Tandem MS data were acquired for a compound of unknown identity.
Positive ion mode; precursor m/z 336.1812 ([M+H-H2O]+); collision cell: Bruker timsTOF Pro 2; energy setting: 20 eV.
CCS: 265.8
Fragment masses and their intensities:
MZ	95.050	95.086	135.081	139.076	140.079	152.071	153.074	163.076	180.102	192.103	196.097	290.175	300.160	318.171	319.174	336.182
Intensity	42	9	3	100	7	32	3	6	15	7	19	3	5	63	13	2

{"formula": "C19H23N5O2", "smiles": "CCc1oc2ccccc2c1CN(C)C(=O)C1Cn2c(C)nnc2CN1"}
